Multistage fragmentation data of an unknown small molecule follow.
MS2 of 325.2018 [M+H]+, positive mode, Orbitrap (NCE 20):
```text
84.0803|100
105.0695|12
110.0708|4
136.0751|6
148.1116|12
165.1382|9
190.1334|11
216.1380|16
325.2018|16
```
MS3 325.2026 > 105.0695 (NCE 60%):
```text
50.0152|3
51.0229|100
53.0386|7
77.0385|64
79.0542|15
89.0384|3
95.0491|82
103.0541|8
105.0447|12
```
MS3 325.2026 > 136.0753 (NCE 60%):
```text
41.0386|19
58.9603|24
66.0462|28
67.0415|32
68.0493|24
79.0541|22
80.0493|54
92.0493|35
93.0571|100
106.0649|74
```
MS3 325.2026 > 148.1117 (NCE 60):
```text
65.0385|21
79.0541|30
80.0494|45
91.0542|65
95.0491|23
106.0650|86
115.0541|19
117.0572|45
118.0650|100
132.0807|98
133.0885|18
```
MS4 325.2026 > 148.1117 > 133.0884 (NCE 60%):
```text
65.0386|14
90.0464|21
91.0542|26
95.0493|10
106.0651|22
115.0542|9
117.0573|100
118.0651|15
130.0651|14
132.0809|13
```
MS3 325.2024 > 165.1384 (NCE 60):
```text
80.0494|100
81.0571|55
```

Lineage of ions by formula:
C19H25N4O+ -(C11H16N4O)-> C8H9+
C19H25N4O+ -(C11H15N3)-> C8H10NO+
C19H25N4O+ -(C9H11N3O)-> C10H14N+ -(CH3)-> C9H11N+
Question: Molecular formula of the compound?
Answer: C19H24N4O
Question: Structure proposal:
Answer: CC1CN(C(=O)C(C)c2ccccc2)CC1n1cc(C=CC)nn1
